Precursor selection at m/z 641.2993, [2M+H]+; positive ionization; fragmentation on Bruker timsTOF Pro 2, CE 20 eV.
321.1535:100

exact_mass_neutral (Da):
320.1460
Candidate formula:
C13H19F3N4O2
